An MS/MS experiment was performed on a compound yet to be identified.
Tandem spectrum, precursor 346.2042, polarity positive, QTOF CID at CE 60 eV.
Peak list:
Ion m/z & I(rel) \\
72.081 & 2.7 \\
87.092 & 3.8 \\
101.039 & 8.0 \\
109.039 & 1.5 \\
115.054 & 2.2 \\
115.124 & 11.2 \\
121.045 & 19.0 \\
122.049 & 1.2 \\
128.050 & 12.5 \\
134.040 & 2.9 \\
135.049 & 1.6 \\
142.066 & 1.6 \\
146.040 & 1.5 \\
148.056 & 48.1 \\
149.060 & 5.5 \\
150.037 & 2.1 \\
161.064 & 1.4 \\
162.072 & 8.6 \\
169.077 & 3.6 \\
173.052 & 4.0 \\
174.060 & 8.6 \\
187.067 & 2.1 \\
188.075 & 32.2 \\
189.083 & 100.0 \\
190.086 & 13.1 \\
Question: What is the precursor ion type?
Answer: [M+H]+
Question: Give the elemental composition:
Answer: C18H24FN5O
Question: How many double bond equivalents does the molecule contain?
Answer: 9
Question: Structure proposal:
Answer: CN1CCCN(C(=O)NC(c2cccc(F)c2)c2nccn2C)CC1
